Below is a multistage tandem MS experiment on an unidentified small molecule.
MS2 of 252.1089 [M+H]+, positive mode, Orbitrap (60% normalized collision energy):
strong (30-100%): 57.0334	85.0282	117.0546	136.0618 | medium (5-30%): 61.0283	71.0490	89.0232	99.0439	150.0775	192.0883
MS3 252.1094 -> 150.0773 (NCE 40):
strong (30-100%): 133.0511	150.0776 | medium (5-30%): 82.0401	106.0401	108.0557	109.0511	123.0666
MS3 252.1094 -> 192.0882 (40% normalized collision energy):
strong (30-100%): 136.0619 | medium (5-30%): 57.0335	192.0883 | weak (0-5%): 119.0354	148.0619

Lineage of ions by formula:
C10H14N5O3+ -(C4H6O3)-> C6H8N5+
C10H14N5O3+ -(C2H4O2)-> C8H10N5O+
{"formula": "C10H13N5O3", "class": "Purines and purine derivatives", "smiles": "COC(=O)C(O)CCn1cnc2c(N)ncnc21"}
